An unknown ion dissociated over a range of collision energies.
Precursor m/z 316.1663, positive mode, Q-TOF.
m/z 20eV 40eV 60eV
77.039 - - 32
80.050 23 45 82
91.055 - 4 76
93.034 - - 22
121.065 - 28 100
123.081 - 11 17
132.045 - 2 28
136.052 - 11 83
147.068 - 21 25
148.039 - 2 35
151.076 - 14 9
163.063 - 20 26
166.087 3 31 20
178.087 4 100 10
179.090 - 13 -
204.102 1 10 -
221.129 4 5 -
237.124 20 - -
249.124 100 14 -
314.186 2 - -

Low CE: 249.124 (C13H17N2O3+) most intense. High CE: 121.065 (C8H9O+) most intense.
Adduct	[M+H]+
Fragments	249.124 C13H17N2O3+, 237.124 C12H17N2O3+, 204.102 C12H14NO2+, 178.087 C10H12NO2+, 166.087 C9H12NO2+, 163.063 C9H9NO2+, 151.076 C9H11O2+, 148.039 C8H6NO2+
Formula	C17H21N3O3
Smiles	COc1cc(OC)cc(N2CCC(NCc3ccc[nH]3)C2=O)c1
